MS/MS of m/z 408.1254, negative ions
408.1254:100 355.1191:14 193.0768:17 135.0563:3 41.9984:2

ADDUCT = [M+Cl]-
CANDIDATE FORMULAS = C20H24ClN3O2 (+0.8 ppm), C17H25ClFN3O3 (-2.3 ppm), C12H28ClN5O4S (+2.5 ppm), C16H17F2N9 (-4.0 ppm), C10H25ClFN9OS (-4.1 ppm); 36 CHNOPSFCl formulas within 5 ppm
FORMULA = C20H24ClN3O2
PRECURSOR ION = C20H24Cl2N3O2-
SMILES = CNC(=O)C1CCCN(C(=O)NC(C)c2ccc(Cl)c3ccccc23)C1
INSTRUMENT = Orbitrap ID-X, MSn scans merged into one pseudo-MS2
COLLISION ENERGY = stepped or merged NCE 15/20/40/60
